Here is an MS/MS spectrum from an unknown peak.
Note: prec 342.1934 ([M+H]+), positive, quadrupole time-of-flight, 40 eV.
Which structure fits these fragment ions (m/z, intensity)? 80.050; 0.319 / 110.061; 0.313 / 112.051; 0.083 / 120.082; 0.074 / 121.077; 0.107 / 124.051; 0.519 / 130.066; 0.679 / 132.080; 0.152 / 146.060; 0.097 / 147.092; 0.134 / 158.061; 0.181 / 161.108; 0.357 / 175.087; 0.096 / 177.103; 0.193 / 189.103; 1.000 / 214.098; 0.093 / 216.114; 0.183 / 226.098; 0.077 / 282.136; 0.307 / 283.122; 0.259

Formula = C18H23N5O2
Rdbe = 10
Smiles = CC(C)Oc1nccnc1NCC1CC(=O)N(C)C1c1ccncc1
